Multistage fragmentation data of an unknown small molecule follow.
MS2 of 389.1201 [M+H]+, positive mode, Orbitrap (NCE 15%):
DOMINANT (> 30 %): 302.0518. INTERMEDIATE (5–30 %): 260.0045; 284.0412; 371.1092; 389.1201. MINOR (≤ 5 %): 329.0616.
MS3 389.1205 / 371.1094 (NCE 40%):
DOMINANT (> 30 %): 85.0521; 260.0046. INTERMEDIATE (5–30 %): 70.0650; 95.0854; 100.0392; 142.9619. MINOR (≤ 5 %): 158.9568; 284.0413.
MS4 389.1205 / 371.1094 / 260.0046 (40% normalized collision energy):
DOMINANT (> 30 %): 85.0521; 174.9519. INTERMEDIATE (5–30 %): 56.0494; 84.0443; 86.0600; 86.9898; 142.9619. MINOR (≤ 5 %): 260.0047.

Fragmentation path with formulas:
C16H25N2O5S2+, minus H2O gives C16H23N2O4S2+, minus C7H13N gives C9H10NO4S2+
FORMULA: C16H24N2O5S2
SMILES: c1(S(=O)(=O)N2CCOCC2)ccsc1C(=O)N1CCCC1CC(C)O
